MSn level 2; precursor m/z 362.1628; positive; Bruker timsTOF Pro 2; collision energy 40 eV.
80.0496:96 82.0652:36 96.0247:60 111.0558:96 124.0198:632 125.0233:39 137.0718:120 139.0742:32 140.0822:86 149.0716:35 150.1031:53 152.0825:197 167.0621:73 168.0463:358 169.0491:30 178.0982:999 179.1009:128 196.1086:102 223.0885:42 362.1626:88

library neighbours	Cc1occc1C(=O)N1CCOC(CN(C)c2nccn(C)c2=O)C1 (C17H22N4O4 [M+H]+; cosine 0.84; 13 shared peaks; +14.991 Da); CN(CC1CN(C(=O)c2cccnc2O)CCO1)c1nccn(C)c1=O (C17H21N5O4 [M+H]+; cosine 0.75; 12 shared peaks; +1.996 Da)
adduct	[M+H]+
formula	C17H20FN5O3
groups	amide, pyridine, morpholine, aryl fluoride
smiles	N1(C(=O)c2ccncc2F)CCOC(CN(C)c2nccn(C)c2=O)C1
